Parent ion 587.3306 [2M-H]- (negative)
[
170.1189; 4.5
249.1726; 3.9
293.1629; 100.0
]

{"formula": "C14H22N4O3", "smiles": "CC(C(=O)NC(CC1CCCCC1)C(=O)O)n1cncn1", "name": "3-cyclohexyl-2-[2-(1H-1,2,4-triazol-1-yl)propanamido]propanoic acid", "instrument": "Bruker timsTOF Pro 2", "collision_energy": "stepped 20/40/60 eV", "ccs": "244.9"}
